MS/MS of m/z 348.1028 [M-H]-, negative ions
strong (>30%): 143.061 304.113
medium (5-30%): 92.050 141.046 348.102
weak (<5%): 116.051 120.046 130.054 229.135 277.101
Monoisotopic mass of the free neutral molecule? 349.1096. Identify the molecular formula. C16H19N3O4S. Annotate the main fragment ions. 304.113 C15H18N3O2S-, 143.061 C9H7N2-, 141.046 C9H5N2-. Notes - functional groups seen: carboxylic acid; sulfonamide; benzene ring; piperidine; pyrazole. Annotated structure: O=C(O)CC1CCCCN1S(=O)(=O)c1cnn(-c2ccccc2)c1. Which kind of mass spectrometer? Bruker timsTOF Pro 2. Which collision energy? 20/40/60 eV combined. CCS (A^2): 178.3.
